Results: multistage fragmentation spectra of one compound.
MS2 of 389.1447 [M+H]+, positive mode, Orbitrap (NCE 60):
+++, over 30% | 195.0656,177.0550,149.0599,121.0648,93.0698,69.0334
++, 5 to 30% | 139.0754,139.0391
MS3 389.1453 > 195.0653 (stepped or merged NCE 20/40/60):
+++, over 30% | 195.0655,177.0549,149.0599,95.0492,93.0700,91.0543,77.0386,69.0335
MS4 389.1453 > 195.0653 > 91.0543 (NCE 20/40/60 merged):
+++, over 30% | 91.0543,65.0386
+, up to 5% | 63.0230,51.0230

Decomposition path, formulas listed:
C17H25O10+ -(C7H14O6)-> C10H11O4+ -(C3H4O4)-> C7H7+
Formula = C17H24O10
Smiles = O=C(OC)C1=COC(OC2OC(CO)C(O)C(O)C2O)C2C(C)CC(=O)C12
Name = Verbenalin
Main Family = Verbenaceae
